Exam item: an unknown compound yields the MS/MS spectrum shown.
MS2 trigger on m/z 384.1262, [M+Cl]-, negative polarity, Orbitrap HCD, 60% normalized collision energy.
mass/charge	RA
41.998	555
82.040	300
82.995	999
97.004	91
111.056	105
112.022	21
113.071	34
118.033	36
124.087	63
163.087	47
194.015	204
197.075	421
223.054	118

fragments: 223.054 C10H11N2O2S-; 197.075 C9H13N2OS-; 82.995 C4H3S-; 82.040 C3H4N3-; 41.998 CNO-
formula: C16H23N5O2S
rdbe: 8
smiles: CCCn1nccc1NC(=O)NC(CC)C(=O)NCc1cccs1
